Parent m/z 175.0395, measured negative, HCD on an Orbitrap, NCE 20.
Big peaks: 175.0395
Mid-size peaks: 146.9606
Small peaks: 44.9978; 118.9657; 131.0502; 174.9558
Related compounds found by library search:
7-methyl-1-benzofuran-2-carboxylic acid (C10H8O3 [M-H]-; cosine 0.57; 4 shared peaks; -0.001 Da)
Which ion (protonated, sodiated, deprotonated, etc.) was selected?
[M-H]-
Neutral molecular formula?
C10H8O3
Assign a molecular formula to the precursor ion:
C10H7O3-
What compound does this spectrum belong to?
4-methylumbelliferone
Translate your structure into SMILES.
Cc1cc(=O)oc2cc(O)ccc12
